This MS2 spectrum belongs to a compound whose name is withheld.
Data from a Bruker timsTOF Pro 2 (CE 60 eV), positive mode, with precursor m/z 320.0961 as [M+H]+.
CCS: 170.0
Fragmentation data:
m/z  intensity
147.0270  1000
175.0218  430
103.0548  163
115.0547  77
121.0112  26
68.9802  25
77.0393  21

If [M+H]+ is correct, the neutral compound is 320.0961 - 1.0073 = 319.0888 Da.
Accurate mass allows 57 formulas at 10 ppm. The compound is C16H17NO4S (+3.1 ppm, 9 rings plus double bonds).
Interpretation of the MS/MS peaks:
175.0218 C10H7OS+, loss of C6H11NO3
147.0270 C9H7S+, loss of C7H11NO4
The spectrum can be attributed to methyl 3-(3-methyl-1-benzothiophene-2-amido)oxolane-3-carboxylate, C16H17NO4S, s1c(C(=O)NC2(C(=O)OC)CCOC2)c(C)c2ccccc12.
